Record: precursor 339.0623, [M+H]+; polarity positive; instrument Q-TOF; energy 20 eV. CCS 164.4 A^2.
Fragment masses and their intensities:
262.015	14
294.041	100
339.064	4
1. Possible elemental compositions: C12H13F3N2O4S (+0.6 ppm), C13H7ClN10 (+1.9 ppm), C11H15FN2O7S (-10.0 ppm); 125 CHNOPSFCl formulas within 10 ppm
2. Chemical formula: C12H13F3N2O4S
3. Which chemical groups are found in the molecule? amide, methoxy, sulfonamide, benzene ring, pyrrolidine, aryl fluoride
4. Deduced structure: c1(F)c(F)ccc(S(=O)(=O)N2CC(OC)CC2C(N)=O)c1F
